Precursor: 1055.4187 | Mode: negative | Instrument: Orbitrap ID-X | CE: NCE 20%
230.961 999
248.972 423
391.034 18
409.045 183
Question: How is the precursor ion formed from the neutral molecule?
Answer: [M-H]-
Question: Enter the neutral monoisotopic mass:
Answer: 1056.4252
Question: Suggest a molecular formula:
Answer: C52H74Cl2O18
Question: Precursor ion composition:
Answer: C52H73Cl2O18-
Question: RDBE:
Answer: 15
Question: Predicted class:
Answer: Macrolides and analogues
Question: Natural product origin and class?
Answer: Polyketides; Macrolides; Ansa macrolides
Question: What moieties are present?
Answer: ester, lactone, phenol, alcohol, methoxy, benzene ring, aryl chloride
Question: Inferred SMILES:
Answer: C1(O)C(OC(=O)c2c(O)c(Cl)c(O)c(Cl)c2CC)C(C)OC(OCC2=CC=CCC(O)C(C)=CC(CC)C(OC3OC(C)(C)C(OC(=O)C(C)C)C(O)C3O)C(C)=CC(C)=CCC(C(C)O)OC2=O)C1OC
Question: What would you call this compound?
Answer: Fidaxomicin
Question: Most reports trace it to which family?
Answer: Micromonosporaceae
